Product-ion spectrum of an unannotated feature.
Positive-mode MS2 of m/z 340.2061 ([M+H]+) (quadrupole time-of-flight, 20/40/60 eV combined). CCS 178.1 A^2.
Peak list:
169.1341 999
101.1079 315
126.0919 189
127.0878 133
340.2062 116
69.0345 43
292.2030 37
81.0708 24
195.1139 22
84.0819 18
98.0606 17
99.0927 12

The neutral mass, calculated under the [M+H]+ assumption, is 340.2061 - 1.0073 = 339.1988 Da.
28 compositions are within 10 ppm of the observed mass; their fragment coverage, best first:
C17H29N3O2S +2.3 ppm, 97%
C10H26FN9OS +6.8 ppm, 97%
C17H26FN3O3 +8.9 ppm, 97%
C14H25N7O3 -9.0 ppm, 97%
C14H27F2N3O4 +5.5 ppm, 95%
Both C17H29N3O2S and C14H25N7O3 account for the product ions equally. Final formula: C17H29N3O2S (+2.3 ppm, RDBE 5).
Reading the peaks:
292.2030 C16H26N3O2+, loss of methanethiol (CH4S)
169.1341 C9H17N2O+, loss of C8H13NOS
127.0878 C6H11N2O+, loss of C11H19NOS
126.0919 C7H12NO+, loss of C10H18N2OS
101.1079 C5H13N2+, loss of C12H17NO2S
69.0345 C4H5O+, loss of C13H25N3OS
Portions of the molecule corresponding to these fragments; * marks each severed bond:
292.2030 *C1CCCC(NC(=O)N2CCCN(C(=O)C3CC3)CC2)C1
169.1341 *N1CCCN(C(=O)C2CC2)CC1
101.1079 *N1CCCN(*)CC1
69.0345 *C(=O)C1CC1
Structure: CSC1CCCC(NC(=O)N2CCCN(C(=O)C3CC3)CC2)C1 (C17H29N3O2S).
